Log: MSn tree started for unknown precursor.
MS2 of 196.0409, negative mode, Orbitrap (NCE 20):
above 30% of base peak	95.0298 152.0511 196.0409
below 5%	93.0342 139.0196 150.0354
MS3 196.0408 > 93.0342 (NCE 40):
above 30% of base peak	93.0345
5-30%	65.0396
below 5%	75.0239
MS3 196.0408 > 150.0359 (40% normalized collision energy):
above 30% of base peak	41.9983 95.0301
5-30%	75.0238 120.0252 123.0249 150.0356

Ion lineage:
C9H7FNO3- -(CH2O2)-> C8H5FNO-
{"adduct": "[M-H]-", "formula": "C9H8FNO3", "smiles": "O=C(O)CNC(=O)c1ccc(F)cc1", "name": "p-Fluorohippuric acid"}
